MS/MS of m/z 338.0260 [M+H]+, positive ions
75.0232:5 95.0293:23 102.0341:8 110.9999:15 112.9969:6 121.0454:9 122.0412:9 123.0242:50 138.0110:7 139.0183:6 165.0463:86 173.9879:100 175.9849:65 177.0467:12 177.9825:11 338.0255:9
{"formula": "C15H10Cl2FN3O", "groups": "aniline nitrogen, benzene ring, aryl fluoride, aryl chloride", "smiles": "Fc1ccc(-c2nnc(CNc3cc(Cl)ccc3Cl)o2)cc1", "instrument": "Bruker timsTOF Pro 2", "collision_energy": "stepped 20/40/60 eV", "ccs": "175.7"}
